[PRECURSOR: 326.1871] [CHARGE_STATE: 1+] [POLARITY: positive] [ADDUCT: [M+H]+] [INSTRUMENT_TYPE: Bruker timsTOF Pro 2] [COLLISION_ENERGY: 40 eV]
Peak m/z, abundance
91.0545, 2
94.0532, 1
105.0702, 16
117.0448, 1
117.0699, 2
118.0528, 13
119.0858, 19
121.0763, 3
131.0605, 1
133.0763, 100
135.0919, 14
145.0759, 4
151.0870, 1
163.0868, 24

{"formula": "C19H23N3O2", "name": "3-(2-methylphenyl)-N-[4-(pyrimidin-2-yl)oxan-4-yl]propanamide", "smiles": "Cc1ccccc1CCC(=O)NC1(c2ncccn2)CCOCC1"}
